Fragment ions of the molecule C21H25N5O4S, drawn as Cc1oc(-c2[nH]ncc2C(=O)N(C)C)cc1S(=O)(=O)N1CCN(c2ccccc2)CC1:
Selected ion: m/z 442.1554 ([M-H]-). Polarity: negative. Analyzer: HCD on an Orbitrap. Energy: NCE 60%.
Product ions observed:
```
(225.0691, 0.15) C10H13N2O2S-
(217.0849, 0.08)
(216.0766, 0.11)
(202.0611, 0.16)
(188.0818, 0.13)
(174.0663, 0.36)
(172.0269, 0.25)
(164.0454, 0.05)
(159.0555, 0.09)
(158.0349, 0.06)
(148.0507, 0.20)
(146.0480, 0.05)
(145.0397, 0.14)
(144.0320, 0.06)
(138.0663, 0.05) C6H8N3O-
(131.0606, 0.12) C8H7N2-
(106.0655, 0.05) C7H8N-
(92.0499, 0.08) C6H6N-
(64.9696, 1.00) HO2S-
(63.9618, 0.23) O2S-
```
